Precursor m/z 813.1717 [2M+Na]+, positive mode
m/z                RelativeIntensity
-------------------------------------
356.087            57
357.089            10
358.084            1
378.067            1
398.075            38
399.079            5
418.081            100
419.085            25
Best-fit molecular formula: C18H16F3N3O2S. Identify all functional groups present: amide, aniline nitrogen, benzene ring, furan, thiazole, trifluoromethyl. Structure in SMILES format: o1c(C)ccc1-c1nc(C(=O)Nc2ccc(N(C)C)cc2C(F)(F)F)cs1. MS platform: Bruker timsTOF Pro 2. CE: 60 eV. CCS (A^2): 279.2.
